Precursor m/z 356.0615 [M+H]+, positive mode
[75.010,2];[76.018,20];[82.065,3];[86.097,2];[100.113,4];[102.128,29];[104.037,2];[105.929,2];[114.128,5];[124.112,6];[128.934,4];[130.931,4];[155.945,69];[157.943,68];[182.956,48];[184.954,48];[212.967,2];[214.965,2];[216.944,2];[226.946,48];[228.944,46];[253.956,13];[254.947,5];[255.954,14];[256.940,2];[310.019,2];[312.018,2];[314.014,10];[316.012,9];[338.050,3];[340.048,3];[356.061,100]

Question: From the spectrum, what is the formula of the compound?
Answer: C14H18BrN3O3
Question: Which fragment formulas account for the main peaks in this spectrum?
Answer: 226.946 C7H4BrN2O2+; 182.956 C6H4BrN2+; 102.128 C6H16N+
Question: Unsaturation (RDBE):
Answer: 7
Question: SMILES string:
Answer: c12cc(Br)cnc1n(CC(=O)N(CCC)CCC)c(=O)o2
Question: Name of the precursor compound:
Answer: 2-{6-bromo-2-oxo-2H,3H-[1,3]oxazolo[4,5-b]pyridin-3-yl}-N,N-dipropylacetamide
Question: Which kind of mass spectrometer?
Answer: Bruker timsTOF Pro 2
Question: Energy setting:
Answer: stepped 20/40/60 eV
Question: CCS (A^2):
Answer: 173.7
